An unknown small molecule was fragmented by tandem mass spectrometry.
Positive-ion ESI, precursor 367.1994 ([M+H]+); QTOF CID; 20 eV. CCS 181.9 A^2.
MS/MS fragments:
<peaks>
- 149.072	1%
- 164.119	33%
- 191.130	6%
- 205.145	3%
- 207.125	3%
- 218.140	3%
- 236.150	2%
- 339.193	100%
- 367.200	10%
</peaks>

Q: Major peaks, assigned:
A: 218.140 C11H16N5+, 207.125 C10H15N4O+, 191.130 C10H15N4+, 164.119 C9H14N3+
Q: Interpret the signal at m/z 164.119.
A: C9H14N3+
Q: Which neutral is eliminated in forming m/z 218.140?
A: C7H7N3O
Q: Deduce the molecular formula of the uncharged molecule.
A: C18H22N8O
Q: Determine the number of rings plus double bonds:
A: 12
Q: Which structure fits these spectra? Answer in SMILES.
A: CC(C)c1nc2n(n1)CC(NC(=O)Cn1nnc(-c3ccccc3)n1)CC2
